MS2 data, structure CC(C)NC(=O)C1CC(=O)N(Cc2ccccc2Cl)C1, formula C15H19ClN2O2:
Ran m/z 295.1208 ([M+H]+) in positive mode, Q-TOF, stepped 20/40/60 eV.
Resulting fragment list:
mass=89.039, height=10 (C7H5+) | mass=99.000, height=5 | mass=125.016, height=100 (C7H6Cl+) | mass=142.087, height=3 (C7H12NO2+) | mass=154.042, height=10 (C8H9ClN+) | mass=295.121, height=8 (C15H20ClN2O2+)
